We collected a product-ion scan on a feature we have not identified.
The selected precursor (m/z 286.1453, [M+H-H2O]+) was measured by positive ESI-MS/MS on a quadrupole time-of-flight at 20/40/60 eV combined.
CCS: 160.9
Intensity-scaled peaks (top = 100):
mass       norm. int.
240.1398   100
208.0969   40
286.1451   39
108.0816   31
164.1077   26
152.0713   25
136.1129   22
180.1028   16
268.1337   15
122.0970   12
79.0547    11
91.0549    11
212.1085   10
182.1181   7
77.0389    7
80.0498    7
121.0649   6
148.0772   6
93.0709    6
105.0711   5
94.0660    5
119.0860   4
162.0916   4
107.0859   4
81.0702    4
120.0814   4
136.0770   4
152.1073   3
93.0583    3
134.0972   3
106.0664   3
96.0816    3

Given [M+H-H2O]+, one obtains M = 286.1453 + 17.0033 = 303.1486 Da.
Elemental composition C14H22FNO5 (+1.3 ppm, RDBE 4), picked from 22 formulas within 10 ppm.
Fragment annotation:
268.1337 C14H19FNO3+, loss of water (H2O)
240.1398 C13H19FNO2+, loss of formic acid (or H2O + CO) (CH2O2)
208.0969 C11H14NO3+, loss of C3H7FO
164.1077 C7H15FNO2+, loss of C7H6O2
136.1129 C6H15FNO+, loss of C8H6O3
122.0970 C8H12N+, loss of C6H9FO4
108.0816 C4H11FNO+, loss of C10H10O3
Substructure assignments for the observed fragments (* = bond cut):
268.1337 *C(=O)C1(C2(*)CCCN(C(=O)OCCCF)C2)CCC1
240.1398 *C1(C2(*)CCCN(C(=O)OCCCF)C2)CCC1
The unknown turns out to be 1-{1-[(3-fluoropropoxy)carbonyl]-3-hydroxypiperidin-3-yl}cyclobutane-1-carboxylic acid; its formula is C14H22FNO5 and its SMILES is O=C(OCCCF)N1CCCC(O)(C2(C(=O)O)CCC2)C1.
